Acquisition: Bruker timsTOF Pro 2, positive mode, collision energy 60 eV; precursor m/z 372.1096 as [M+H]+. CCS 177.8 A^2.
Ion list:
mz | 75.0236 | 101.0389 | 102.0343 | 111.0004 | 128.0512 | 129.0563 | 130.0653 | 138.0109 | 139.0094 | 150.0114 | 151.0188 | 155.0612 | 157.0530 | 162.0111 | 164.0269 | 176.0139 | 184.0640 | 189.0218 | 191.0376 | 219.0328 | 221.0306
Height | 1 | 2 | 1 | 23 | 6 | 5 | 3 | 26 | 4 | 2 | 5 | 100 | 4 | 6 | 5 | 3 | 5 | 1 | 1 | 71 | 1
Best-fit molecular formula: C17H17ClF3N3O. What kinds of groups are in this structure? amide; benzene ring; piperidine; pyrazole; trifluoromethyl; aryl chloride. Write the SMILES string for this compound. Cc1cn(-c2ccccc2Cl)nc1C(=O)N1CCCC(C(F)(F)F)C1.
